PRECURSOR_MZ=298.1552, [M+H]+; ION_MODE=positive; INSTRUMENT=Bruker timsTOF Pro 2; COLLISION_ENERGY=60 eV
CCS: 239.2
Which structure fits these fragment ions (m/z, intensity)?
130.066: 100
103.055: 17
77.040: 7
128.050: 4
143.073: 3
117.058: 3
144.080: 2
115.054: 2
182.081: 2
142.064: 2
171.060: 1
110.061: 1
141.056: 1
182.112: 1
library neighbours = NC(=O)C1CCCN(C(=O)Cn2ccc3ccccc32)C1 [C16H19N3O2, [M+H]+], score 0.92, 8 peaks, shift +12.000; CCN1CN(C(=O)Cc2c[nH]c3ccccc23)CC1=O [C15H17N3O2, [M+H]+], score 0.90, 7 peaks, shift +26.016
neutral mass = 297.1477
candidate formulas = C17H19N3O2 (+0.7 ppm), C10H19N9S (-1.6 ppm), C9H24ClN7S (-7.8 ppm); 23 CHNOPSFCl formulas within 10 ppm
formula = C17H19N3O2
smiles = Cc1noc(C)c1CN(C)C(=O)Cc1c[nH]c2ccccc12
